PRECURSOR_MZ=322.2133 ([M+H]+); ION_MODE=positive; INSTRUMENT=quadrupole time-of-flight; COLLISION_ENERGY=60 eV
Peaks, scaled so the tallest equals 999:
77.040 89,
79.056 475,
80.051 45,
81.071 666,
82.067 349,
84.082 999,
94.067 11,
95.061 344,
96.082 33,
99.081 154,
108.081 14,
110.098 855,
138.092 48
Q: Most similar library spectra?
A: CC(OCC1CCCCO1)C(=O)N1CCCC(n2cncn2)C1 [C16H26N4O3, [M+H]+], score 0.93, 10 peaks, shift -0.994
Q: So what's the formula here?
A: C17H27N3O3
Q: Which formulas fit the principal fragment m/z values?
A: 138.092 C8H12NO+, 110.098 C7H12N+, 99.081 C6H11O+, 95.061 C5H7N2+, 84.082 C5H10N+, 81.071 C6H9+, 80.051 C5H6N+, 79.056 C6H7+
Q: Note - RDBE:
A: 6
Q: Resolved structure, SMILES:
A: CC(OCC1CCCCO1)C(=O)N1CCCC(n2cccn2)C1
Q: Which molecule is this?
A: 2-[(oxan-2-yl)methoxy]-1-[3-(1H-pyrazol-1-yl)piperidin-1-yl]propan-1-one
